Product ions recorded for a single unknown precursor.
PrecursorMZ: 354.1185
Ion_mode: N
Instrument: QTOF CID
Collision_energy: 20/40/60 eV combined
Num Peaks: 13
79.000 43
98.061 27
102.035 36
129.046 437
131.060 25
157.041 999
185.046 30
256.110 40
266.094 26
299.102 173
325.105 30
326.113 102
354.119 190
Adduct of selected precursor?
[M-H]-
Neutral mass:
355.1256
Formula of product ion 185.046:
C9H5N4O-
Q: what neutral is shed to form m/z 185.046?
C6H10F3NO
Give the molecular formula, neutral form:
C15H16F3N5O2
double_bond_equivalents:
9
Which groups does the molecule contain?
amide; benzene ring; morpholine; trifluoromethyl
Resolved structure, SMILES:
CC1C(C(F)(F)F)OCCN1C(=O)Cc1ccc(-n2cnnn2)cc1
